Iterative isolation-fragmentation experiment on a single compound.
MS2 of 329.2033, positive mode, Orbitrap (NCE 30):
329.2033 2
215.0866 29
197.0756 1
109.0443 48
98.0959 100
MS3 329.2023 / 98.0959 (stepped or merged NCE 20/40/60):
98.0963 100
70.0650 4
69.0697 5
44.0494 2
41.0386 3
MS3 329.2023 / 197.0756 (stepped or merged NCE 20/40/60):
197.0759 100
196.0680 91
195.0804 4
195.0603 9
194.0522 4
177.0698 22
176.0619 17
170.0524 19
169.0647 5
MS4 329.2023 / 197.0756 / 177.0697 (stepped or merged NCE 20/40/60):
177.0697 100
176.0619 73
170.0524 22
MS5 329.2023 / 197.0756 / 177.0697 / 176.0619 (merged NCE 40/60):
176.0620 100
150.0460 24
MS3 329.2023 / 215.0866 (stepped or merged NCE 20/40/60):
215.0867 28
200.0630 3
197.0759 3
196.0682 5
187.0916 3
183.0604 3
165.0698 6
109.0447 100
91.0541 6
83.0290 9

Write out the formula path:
C20H26FN2O+, minus C14H14FNO gives C6H12N+
C20H26FN2O+, minus C6H16N2O gives C14H10F+, minus FH gives C14H9+, minus H gives C14H8+
C20H26FN2O+, minus C6H14N2 gives C14H12FO+
Q: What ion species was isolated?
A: [M+H]+
Q: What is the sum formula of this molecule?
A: C20H25FN2O
Q: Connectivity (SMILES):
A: N(Cc1ccccc1OCc1ccccc1F)CC1CCNCC1
